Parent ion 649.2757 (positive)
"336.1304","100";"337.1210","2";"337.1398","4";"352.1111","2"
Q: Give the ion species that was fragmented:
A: [2M+Na]+
Q: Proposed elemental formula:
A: C17H19N3O3
Q: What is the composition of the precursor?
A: C34H38N6NaO6+
Q: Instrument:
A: Bruker timsTOF Pro 2
Q: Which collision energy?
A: 20 eV
Q: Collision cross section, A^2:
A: 247.2
